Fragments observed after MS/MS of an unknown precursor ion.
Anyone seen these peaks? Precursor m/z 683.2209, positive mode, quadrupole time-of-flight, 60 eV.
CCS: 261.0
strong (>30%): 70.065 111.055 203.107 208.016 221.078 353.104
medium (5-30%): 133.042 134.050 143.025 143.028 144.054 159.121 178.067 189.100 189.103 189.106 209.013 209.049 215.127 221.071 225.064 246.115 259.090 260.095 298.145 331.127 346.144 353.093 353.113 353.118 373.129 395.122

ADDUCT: [2M+Na]+
FORMULA: C16H18N4O2S
SMILES: Cc1nnc(C(C)Sc2nnc(-c3ccc(C(C)C)cc3)o2)o1
NAME: 2-{[1-(5-methyl-1,3,4-oxadiazol-2-yl)ethyl]sulfanyl}-5-[4-(propan-2-yl)phenyl]-1,3,4-oxadiazole
